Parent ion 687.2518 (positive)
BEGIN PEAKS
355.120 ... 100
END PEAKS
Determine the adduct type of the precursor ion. [2M+Na]+. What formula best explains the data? C16H20N4O2S. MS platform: Bruker timsTOF Pro 2. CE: 40 eV. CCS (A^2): 244.5.
